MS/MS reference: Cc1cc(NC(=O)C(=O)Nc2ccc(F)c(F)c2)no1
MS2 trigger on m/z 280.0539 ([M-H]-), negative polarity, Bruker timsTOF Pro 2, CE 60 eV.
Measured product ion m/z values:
(82.029 0.05) <C4H4NO->;(88.020 0.71) <C6H2N->;(93.017 0.02);(97.041 0.08) <C4H5N2O->;(108.025 0.32) <C6H3FN->;(127.032 0.04);(128.032 1.00) <C6H4F2N->;(153.028 0.04) <C7H3F2N2->
CCS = 161.1
